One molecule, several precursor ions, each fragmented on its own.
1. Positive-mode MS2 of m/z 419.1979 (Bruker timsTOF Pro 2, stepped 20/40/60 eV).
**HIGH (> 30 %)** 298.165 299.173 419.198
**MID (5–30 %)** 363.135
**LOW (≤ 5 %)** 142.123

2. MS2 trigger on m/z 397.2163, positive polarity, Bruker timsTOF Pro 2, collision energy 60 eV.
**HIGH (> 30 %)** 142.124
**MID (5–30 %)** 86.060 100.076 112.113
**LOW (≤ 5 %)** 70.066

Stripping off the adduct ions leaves 396.2087 from 419.1979 as [M+Na]+, 396.2090 from 397.2163 as [M+H]+.
Q: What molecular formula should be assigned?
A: C20H32N2O4S
Q: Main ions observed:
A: from the [M+Na]+ precursor, 363.135 C16H24N2NaO4S+; 299.173 C16H24N2NaO2+
Q: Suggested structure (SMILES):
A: CCCCN1CCOCC1C(=O)Nc1cccc(CS(=O)(=O)C(C)(C)C)c1
